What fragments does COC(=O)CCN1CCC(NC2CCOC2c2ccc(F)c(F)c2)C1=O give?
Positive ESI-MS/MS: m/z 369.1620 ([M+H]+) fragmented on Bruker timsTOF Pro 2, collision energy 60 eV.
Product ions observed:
196.093 <3>
180.062 <5>
169.070 <5>
168.062 <6>
166.047 <5>
165.050 <3>
164.044 <4>
153.051 <6>
152.043 <3>
151.036 <5>
141.015 <8>
133.045 <6>
127.036 <100>
113.020 <5>
85.076 <3>
84.044 <8>
CCS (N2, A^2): 182.2
